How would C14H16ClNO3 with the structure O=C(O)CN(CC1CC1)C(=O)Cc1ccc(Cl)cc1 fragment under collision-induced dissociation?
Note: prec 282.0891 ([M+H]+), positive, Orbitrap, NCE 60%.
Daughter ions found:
42.034 87 C2H4N+
55.054 500 C4H7+
60.044 27 C2H6NO+
76.039 34 C2H6NO2+
84.081 59 C5H10N+
88.039 23 C3H6NO2+
89.039 36 C7H5+
125.016 999 C7H6Cl+
